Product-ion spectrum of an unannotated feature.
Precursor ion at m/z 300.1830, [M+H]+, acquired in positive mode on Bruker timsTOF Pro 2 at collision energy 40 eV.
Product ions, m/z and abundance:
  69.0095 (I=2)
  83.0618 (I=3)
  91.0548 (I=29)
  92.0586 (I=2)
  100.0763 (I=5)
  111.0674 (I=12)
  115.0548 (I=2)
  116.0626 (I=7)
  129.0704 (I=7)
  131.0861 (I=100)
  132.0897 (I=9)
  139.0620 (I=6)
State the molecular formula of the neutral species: C16H21N5O. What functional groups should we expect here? amide; benzene ring. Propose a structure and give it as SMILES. CN(C(=O)CCCc1nnn[nH]1)C1CCc2ccccc2C1.
